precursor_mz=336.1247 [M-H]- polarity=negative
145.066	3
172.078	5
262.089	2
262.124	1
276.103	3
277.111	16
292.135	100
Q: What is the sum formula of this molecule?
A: C20H19NO4
Q: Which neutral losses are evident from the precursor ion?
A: CO2 (carbon dioxide) to 292.135
Q: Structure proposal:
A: c1(C(=O)O)ccc(C(=O)N2Cc3ccc(OC)cc3C3(CC3)C2)cc1
Q: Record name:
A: 4-({6'-methoxy-2',3'-dihydro-1'H-spiro[cyclopropane-1,4'-isoquinolin]-2'-yl}carbonyl)benzoic acid
Q: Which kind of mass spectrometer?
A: Bruker timsTOF Pro 2
Q: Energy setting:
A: 40 eV
Q: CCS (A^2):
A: 196.0
